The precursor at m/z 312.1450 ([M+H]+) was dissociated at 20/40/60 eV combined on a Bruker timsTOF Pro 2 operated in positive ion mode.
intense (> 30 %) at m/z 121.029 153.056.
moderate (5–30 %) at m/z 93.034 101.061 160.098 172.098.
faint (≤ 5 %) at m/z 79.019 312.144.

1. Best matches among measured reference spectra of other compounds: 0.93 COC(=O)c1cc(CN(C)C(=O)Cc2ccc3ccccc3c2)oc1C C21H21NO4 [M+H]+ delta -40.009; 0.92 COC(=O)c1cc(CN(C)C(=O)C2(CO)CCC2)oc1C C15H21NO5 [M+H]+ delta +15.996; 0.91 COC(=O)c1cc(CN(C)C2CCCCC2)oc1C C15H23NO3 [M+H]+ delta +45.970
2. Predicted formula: C15H21NO6
3. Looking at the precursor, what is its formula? C15H22NO6+
4. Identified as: methyl 5-({1-[2-(hydroxymethyl)oxolan-2-yl]-N-methylformamido}methyl)-2-methylfuran-3-carboxylate
5. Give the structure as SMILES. COC(=O)c1cc(CN(C)C(=O)C2(CO)CCCO2)oc1C
